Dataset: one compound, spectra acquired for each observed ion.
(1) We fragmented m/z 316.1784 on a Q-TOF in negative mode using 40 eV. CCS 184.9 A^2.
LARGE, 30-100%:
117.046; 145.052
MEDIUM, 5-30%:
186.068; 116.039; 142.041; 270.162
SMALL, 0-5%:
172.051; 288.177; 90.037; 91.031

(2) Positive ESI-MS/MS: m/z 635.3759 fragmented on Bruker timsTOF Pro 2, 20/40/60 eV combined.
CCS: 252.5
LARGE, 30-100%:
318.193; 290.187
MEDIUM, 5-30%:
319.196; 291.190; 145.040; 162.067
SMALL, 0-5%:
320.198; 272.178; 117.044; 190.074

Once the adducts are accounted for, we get 317.1857 from 316.1784 as [M-H]-, 317.1843 from 635.3759 as [2M+H]+.
1. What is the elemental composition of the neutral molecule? C16H23N5O2
2. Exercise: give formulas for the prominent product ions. from the [M-H]- precursor, 145.052 C7H5N4-, 117.046 C7H5N2-, 116.039 C7H4N2-, 90.037 C6H4N-
3. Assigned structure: OCC(CCC(C)(C)C)NC(=O)c1cncc(-n2ccnn2)c1
